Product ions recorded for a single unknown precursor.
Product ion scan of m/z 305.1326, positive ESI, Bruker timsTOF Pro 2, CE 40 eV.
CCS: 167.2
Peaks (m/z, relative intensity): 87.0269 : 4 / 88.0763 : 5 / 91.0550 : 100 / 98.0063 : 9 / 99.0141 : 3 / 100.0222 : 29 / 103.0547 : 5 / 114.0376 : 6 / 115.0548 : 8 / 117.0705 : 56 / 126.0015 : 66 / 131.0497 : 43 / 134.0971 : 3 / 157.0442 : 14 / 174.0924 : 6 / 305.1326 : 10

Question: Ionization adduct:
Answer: [M+H]+
Question: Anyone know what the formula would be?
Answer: C16H20N2O2S
Question: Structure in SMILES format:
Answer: COCC(Cc1ccccc1)N(C)C(=O)c1scnc1C
